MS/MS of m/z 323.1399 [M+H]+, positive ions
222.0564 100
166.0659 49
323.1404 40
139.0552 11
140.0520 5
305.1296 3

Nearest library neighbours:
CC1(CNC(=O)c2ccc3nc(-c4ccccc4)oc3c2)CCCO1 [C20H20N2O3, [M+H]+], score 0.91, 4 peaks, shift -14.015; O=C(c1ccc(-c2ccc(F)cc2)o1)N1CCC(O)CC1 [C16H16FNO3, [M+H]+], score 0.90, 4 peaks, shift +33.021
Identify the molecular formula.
C19H18N2O3
Exercise: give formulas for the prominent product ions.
222.0564 C14H8NO2+; 166.0659 C12H8N+
Which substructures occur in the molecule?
amide, alcohol, benzene ring, piperidine
Structure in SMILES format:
O=C(c1ccc2nc(-c3ccccc3)oc2c1)N1CCC(O)CC1
Which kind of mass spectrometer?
Bruker timsTOF Pro 2
Energy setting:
stepped 20/40/60 eV
CCS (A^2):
182.4
